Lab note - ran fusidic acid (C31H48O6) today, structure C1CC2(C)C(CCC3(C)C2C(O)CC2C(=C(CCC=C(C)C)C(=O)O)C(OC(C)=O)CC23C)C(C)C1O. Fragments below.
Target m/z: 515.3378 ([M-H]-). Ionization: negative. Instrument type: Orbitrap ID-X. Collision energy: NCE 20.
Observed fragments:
strong (>30%): 59.014 [C2H3O2-] 221.154 [C14H21O2-] 393.315 [C28H41O-] 455.315 [C29H43O4-] 515.336 [C31H47O6-]
medium (5-30%): 109.066 [C7H9O-] 189.164 [C14H21-] 411.325 [C28H43O2-] 425.304 [C28H41O3-] 471.346 [C30H47O4-] 473.325 [C29H45O5-]
weak (<5%): 389.268 [C24H37O4-]
